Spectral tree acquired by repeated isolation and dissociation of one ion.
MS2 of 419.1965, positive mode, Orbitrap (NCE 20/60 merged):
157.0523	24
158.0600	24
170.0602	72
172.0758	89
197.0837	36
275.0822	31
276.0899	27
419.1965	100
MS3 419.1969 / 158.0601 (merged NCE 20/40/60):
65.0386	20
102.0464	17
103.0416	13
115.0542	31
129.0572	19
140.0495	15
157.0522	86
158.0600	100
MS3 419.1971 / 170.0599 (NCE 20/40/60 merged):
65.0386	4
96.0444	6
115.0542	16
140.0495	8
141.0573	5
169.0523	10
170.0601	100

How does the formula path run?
C25H27N2O4+, minus C15H19NO3 gives C10H8NO+
C25H27N2O4+, minus C14H19NO3 gives C11H8NO+
{"adduct": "[M+H]+", "formula": "C25H26N2O4", "smiles": "[n+]1(CCCCCC(=O)[O-])c(C=CC=C2Oc3ccccc3N2CC)oc2ccccc21", "name": "CY2"}
